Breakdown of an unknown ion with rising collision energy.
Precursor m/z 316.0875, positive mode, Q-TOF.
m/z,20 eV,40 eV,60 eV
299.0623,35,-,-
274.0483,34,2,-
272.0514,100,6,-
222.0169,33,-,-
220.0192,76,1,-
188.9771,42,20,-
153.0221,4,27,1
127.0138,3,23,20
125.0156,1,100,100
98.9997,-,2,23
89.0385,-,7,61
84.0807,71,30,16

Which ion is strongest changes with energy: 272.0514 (C12H15ClNO2S+) at the low end, 125.0156 (C7H6Cl+) at the high end.
Q: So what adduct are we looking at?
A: [M+NH4]+
Q: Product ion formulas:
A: 299.0623 C13H16ClN2O2S+, 272.0514 C12H15ClNO2S+, 220.0192 C8H11ClNO2S+, 188.9771 C7H6ClO2S+, 125.0156 C7H6Cl+, 89.0385 C7H5+, 84.0807 C5H10N+
Q: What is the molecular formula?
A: C13H15ClN2O2S
Q: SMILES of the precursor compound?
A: Cc1ccc(Cl)c(S(=O)(=O)N(C)C2(C#N)CCC2)c1
